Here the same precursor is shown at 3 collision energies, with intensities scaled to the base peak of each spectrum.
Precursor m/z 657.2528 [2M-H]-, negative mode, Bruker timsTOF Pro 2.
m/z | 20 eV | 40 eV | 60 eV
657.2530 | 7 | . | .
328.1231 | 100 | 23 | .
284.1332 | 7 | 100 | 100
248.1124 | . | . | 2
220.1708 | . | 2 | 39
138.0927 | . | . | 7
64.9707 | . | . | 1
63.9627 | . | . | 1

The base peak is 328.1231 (C15H22NO5S-) when the collision energy is low and 284.1332 (C14H22NO3S-) when it is high.
FRAGMENTS: 328.1231 C15H22NO5S-; 284.1332 C14H22NO3S-; 220.1708 C14H22NO-
FORMULA: C15H23NO5S
SMILES: O=C(O)C1(C(=O)NCC2CCS(=O)(=O)CC2)CC2(CCC2)C1
NAME: 2-{[(1,1-dioxo-1lambda6-thian-4-yl)methyl]carbamoyl}spiro[3.3]heptane-2-carboxylic acid
